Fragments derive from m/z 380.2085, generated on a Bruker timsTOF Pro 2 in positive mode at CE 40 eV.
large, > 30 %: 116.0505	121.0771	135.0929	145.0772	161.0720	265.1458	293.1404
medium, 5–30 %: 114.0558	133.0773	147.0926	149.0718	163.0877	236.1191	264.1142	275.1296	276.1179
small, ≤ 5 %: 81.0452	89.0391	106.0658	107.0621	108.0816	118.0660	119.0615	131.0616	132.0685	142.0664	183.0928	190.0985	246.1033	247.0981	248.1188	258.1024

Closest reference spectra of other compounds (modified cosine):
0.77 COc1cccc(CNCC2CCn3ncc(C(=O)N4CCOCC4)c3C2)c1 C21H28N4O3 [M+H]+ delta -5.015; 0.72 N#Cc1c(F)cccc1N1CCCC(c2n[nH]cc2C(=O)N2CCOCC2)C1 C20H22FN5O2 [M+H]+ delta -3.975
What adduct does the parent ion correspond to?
[M+H]+
Which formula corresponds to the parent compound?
C21H25N5O2
Which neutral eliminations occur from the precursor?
C4H9NO (morpholine) to 293.1404
Top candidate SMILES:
C(=O)(c1cnn2c1CC(CNCc1ccc(C#N)cc1)CC2)N1CCOCC1
